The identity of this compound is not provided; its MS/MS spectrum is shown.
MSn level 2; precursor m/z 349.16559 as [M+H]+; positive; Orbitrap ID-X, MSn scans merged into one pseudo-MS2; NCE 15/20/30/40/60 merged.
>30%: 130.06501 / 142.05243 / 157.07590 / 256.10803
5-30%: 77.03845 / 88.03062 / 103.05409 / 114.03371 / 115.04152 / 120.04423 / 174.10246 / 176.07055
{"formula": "C20H20N4O2", "smiles": "Cc1[nH]c2ccccc2c1C=NNC(=O)CCC(=O)Nc1ccccc1"}
